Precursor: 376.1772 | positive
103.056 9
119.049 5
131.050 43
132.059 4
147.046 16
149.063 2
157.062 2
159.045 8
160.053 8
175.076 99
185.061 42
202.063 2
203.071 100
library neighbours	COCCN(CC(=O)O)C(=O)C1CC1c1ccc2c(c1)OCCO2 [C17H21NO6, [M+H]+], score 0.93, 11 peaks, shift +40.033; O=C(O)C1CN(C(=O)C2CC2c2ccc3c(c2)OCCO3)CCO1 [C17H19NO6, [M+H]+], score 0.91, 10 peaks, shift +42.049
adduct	[M+H]+
candidate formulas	C11H30N5O5PS (-1.6 ppm), C20H26ClN3O2 (-3.8 ppm), C20H25NO6 (+4.6 ppm), C14H26FN7S2 (+6.4 ppm), C26H21N3 (-9.7 ppm); 71 CHNOPSFCl formulas within 10 ppm
formula	C20H25NO6
fragments	203.071 C12H11O3+; 185.061 C12H9O2+; 175.076 C11H11O2+; 147.046 C9H7O2+; 131.050 C9H7O+
smiles	C1COc2ccc(C3CC3C(=O)N(CCC(=O)O)C3CCOCC3)cc2O1
name	3-{1-[2-(2,3-dihydro-1,4-benzodioxin-6-yl)cyclopropyl]-N-(oxan-4-yl)formamido}propanoic acid
instrument	Bruker timsTOF Pro 2
collision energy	40 eV
ccs	277.4
